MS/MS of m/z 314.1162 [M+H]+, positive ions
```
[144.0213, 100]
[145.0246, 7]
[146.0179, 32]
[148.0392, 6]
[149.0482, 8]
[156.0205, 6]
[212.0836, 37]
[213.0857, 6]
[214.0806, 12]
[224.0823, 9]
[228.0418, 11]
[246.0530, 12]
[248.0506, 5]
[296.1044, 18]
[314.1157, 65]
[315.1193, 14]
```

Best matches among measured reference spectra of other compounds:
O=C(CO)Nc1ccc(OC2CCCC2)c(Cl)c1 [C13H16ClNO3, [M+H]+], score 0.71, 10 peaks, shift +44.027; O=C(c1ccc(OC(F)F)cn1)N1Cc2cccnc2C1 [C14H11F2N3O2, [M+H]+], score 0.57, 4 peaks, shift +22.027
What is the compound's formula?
C15H20ClNO4
Give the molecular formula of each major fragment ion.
296.1044 C15H19ClNO3+, 212.0836 C11H15ClNO+, 144.0213 C6H7ClNO+
Proposed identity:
N-[3-chloro-4-(cyclopentyloxy)phenyl]-2-(2-hydroxyethoxy)acetamide
Structure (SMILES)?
O=C(COCCO)Nc1ccc(OC2CCCC2)c(Cl)c1
Instrument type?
Bruker timsTOF Pro 2
CE:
20 eV
Collision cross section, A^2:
180.4
